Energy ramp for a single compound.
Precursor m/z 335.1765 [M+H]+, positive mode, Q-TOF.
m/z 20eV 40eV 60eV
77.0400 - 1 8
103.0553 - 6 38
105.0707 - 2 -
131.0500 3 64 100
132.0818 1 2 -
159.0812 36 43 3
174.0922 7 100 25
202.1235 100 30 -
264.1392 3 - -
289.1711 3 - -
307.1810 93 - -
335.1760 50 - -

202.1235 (C13H16NO+) dominates at low energy and 131.0500 (C9H7O+) at high energy.
1. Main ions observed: 307.1810 C20H23N2O+, 202.1235 C13H16NO+, 174.0922 C11H12NO+, 159.0812 C11H11O+, 131.0500 C9H7O+, 103.0553 C8H7+
2. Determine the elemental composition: C21H22N2O2
3. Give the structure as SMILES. O=C1NCCN(C(=O)c2ccc(C3CCC3)cc2)C1c1ccccc1
